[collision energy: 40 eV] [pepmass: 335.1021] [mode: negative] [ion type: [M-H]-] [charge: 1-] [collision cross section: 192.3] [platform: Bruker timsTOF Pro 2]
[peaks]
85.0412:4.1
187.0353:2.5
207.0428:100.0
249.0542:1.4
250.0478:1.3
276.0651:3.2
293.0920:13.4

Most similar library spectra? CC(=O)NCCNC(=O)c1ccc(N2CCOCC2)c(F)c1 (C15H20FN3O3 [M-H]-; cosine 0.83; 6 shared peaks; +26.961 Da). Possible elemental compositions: C12H18F6N2S (-0.3 ppm), C17H15F3N2O2 (+2.4 ppm), C22H18ClF (+3.8 ppm); 82 CHNOPSFCl formulas within 10 ppm. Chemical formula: C17H15F3N2O2. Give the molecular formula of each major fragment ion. 293.0920 C15H12F3N2O-, 276.0651 C15H9F3NO-, 207.0428 C12H6F3-, 85.0412 C3H5N2O-. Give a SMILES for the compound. CC(=O)NCCNC(=O)c1ccc(-c2cc(F)c(F)c(F)c2)cc1.
